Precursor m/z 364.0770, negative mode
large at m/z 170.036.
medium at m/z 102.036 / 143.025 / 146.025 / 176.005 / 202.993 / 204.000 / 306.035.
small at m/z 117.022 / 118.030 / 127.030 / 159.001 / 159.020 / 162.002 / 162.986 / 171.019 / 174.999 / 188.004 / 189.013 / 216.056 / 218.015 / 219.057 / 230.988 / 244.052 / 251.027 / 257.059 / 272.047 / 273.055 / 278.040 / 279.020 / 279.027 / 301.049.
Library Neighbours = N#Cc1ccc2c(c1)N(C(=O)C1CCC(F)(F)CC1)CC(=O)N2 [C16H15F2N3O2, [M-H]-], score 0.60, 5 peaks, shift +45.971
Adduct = [M-H]-
Neutral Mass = 365.0834
Formula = C19H15N3O3S
Smiles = COc1ccc(-c2csc(NC(=O)c3ccc(C#N)cc3)n2)cc1OC
Instrument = Bruker timsTOF Pro 2
Collision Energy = 60 eV
Ccs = 194.0
